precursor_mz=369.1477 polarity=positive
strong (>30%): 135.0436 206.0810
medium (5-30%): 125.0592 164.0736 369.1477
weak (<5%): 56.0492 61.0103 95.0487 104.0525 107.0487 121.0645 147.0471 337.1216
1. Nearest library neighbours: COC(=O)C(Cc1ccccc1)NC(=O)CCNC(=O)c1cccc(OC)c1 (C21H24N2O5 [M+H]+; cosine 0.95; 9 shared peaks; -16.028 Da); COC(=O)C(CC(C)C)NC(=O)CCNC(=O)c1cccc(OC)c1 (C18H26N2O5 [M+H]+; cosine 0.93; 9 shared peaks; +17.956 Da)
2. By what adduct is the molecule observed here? [M+H]+
3. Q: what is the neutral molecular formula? C17H24N2O5S
4. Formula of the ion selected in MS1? C17H25N2O5S+
5. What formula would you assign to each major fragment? 206.0810 C11H12NO3+, 164.0736 C6H14NO2S+, 135.0436 C8H7O2+, 107.0487 C7H7O+, 104.0525 C4H10NS+
6. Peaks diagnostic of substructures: 135.0436 = methylenedioxybenzyl or methoxybenzoyl
7. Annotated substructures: ester; amide; methoxy; thioether; benzene ring
8. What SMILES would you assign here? COC(=O)C(CCSC)NC(=O)CCNC(=O)c1cccc(OC)c1
9. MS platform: Orbitrap ID-X
10. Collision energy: NCE 15/20/60 merged
